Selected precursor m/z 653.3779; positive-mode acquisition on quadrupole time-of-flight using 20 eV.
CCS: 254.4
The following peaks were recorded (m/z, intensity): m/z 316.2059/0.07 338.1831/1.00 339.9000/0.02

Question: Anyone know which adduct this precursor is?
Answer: [2M+Na]+
Question: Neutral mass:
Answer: 315.1947
Question: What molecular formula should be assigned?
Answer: C18H25N3O2
Question: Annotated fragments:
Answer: 338.1831 C18H25N3NaO2+
